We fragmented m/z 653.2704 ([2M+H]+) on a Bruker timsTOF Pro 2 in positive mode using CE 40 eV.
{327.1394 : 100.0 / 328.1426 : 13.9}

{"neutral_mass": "326.1314", "formula": "C16H18N6S", "fragments": "327.1394 C16H19N6S+"}
